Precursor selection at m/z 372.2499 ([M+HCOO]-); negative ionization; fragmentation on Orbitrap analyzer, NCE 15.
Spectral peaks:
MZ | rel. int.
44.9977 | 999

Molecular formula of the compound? C17H33N3O3. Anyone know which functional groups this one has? amide, alcohol, tertiary amine, piperidine, morpholine. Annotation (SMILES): CC(C)N1CCC(C(=O)NCC(C)(O)CN2CCOCC2)CC1.
